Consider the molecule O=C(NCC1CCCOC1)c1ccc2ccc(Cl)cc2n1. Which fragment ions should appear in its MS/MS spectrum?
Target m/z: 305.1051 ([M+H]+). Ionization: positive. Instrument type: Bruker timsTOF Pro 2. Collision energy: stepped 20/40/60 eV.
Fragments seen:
162.011 = 100 [C9H5ClN+], 305.106 = 87 [C16H18ClN2O2+], 219.033 = 17 [C11H8ClN2O+], 190.007 = 8 [C10H5ClNO+], 127.042 = 6 [C9H5N+], 189.022 = 5 [C10H6ClN2+], 203.038 = 5 [C11H8ClN2+], 207.033 = 4 [C10H8ClN2O+], 126.034 = 4 [C9H4N+], 180.022 = 3, 287.095 = 3 [C16H16ClN2O+], 81.070 = 2 [C6H9+]
CCS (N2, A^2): 172.0
